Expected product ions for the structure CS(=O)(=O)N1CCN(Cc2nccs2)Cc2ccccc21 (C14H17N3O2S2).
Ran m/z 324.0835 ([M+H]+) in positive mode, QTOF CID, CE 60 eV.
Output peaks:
**+++, >30%** 118.066 [C8H8N+]; 132.082 [C9H10N+]
**++, 5-30%** 91.055 [C7H7+]; 117.058 [C8H7N+]; 130.066 [C9H8N+]; 131.065
Ion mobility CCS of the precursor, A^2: 166.2
